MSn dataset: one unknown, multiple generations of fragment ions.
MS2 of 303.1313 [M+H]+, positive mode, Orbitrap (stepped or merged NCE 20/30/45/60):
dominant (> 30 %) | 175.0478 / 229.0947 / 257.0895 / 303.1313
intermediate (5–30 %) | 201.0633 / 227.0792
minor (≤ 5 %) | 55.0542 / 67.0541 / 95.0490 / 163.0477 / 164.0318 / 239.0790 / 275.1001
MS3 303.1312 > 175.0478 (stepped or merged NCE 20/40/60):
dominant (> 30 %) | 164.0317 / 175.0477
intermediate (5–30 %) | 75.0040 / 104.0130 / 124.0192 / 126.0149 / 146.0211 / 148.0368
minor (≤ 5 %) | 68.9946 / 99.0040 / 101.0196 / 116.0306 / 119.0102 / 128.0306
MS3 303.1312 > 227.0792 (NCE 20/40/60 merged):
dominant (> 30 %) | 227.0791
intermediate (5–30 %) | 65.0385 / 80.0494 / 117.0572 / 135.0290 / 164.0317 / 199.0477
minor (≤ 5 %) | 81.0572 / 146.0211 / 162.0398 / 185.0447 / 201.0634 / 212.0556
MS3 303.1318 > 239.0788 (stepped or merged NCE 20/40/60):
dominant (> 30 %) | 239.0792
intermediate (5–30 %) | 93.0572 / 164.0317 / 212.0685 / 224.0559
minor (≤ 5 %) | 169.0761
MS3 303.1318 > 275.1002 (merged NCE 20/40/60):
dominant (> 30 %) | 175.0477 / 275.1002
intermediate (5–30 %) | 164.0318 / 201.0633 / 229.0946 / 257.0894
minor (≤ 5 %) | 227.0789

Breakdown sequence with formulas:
C14H18F3N2O2+ -(C7H12O2)-> C7H6F3N2+
C14H18F3N2O2+ -(C3H8O2)-> C11H10F3N2+
C14H18F3N2O2+ -(C2H8O2)-> C12H10F3N2+
C14H18F3N2O2+ -(C2H4)-> C12H14F3N2O2+
{"formula": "C14H17F3N2O2", "smiles": "CCOC(=O)C1CCN(c2ccc(C(F)(F)F)cn2)CC1"}
